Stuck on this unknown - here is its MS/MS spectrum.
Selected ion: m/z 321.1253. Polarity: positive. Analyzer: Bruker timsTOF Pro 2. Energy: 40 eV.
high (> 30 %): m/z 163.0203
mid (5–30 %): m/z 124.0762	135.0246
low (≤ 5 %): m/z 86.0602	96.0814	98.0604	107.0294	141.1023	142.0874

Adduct [M+H]+ -> M = 321.1253 - 1.0073 = 320.1180 Da
Within 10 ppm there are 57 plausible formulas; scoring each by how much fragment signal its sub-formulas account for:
C9H17FN8O2S +0.3 ppm, 100%
C10H21N6O2PS -1.3 ppm, 98%
C16H17FN2O4 +2.5 ppm, 100%
C12H16N8OS +3.9 ppm, 98%
Result: C16H17FN2O4 (+2.5 ppm, RDBE 9). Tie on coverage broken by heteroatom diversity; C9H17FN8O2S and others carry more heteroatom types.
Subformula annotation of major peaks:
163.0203 C9H4FO2+, loss of C7H14N2O2
142.0874 C7H12NO2+, loss of C9H6FNO2
135.0246 C8H4FO+, loss of C8H14N2O3
124.0762 C7H10NO+, loss of C9H8FNO3
98.0604 C5H8NO+, loss of C11H10FNO3
Pretty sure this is O=C(NCC(O)CN1CCCC1=O)c1ccc(F)c2occc12 - formula checks out as C16H17FN2O4.
